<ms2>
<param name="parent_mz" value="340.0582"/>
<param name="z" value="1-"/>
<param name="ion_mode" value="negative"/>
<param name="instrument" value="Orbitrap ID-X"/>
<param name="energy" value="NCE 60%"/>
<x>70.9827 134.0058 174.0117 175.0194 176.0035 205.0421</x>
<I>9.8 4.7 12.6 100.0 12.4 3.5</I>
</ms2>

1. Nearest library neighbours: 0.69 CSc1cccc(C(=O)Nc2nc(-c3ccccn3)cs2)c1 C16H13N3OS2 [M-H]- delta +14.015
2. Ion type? [M-H]-
3. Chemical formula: C17H15N3OS2
4. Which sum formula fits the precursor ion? C17H14N3OS2-
5. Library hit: 4-(ethylthio)-N-(4-(pyridin-3-yl)thiazol-2-yl)benzamide
6. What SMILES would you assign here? CCSc1ccc(C(=O)Nc2nc(-c3cccnc3)cs2)cc1
